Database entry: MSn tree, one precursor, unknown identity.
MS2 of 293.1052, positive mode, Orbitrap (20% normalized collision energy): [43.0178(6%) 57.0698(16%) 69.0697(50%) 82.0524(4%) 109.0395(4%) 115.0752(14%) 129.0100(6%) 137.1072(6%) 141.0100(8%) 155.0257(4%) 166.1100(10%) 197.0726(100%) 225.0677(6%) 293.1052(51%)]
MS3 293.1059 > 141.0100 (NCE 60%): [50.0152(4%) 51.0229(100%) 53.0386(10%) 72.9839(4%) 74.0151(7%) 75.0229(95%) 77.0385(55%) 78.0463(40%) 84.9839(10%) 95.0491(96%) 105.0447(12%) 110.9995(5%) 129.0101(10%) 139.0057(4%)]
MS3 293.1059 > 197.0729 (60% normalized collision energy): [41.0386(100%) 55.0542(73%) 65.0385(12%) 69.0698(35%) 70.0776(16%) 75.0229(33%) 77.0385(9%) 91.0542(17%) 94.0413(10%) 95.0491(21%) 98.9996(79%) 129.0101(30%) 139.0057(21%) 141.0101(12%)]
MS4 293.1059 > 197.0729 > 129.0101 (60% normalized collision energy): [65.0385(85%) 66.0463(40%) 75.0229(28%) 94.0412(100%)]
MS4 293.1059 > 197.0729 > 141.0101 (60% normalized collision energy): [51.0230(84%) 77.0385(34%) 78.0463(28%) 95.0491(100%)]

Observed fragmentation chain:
C15H18ClN2O2+ -(C8H12N2O)-> C7H6ClO+
C15H18ClN2O2+ -(C4H4N2O)-> C11H14ClO+ -(C5H8)-> C6H6ClO+
C15H18ClN2O2+ -(C4H4N2O)-> C11H14ClO+ -(C4H8)-> C7H6ClO+
What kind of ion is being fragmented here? [M+H]+. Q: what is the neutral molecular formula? C15H17ClN2O2. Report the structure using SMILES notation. CC(C)(C)C(=O)C(Oc1ccc(Cl)cc1)n1ccnc1. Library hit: Climbazole.
